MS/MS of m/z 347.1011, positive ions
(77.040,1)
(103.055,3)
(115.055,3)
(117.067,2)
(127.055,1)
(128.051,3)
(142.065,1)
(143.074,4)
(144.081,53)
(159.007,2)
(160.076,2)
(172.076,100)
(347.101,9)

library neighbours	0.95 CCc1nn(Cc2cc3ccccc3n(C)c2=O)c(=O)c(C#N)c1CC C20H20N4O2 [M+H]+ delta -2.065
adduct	[M+H]+
candidate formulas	C18H13F3N2O2 (+2.6 ppm), C11H16FN6O4P (-4.8 ppm), C18H19ClN2OS (+9.1 ppm); 101 CHNOPSFCl formulas within 10 ppm
formula	C18H13F3N2O2
fragments	144.081 C10H10N+
smiles	Cn1c(=O)c(CNC(=O)c2ccc(F)c(F)c2F)cc2ccccc21
name	2,3,4-trifluoro-N-[(1-methyl-2-oxo-1,2-dihydroquinolin-3-yl)methyl]benzamide
instrument	Bruker timsTOF Pro 2
collision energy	stepped 20/40/60 eV
ccs	175.2
